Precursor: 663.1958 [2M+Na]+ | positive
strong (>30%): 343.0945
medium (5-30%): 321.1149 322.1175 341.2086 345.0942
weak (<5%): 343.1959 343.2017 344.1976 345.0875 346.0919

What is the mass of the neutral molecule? 320.1040. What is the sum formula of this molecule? C15H17ClN4O2. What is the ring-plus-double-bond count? 9. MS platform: Bruker timsTOF Pro 2. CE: 40 eV. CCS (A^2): 244.0.
